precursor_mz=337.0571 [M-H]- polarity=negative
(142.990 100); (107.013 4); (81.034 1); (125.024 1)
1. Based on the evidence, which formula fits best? C13H14ClF3N2O3
2. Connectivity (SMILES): CCC(C)NC(=O)NC1(C(F)(F)F)Oc2ccc(Cl)cc2O1
3. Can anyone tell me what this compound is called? N-(sec-butyl)-N'-[5-chloro-2-(trifluoromethyl)-1,3-benzodioxol-2-yl]urea
4. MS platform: Orbitrap ID-X
5. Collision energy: NCE 60
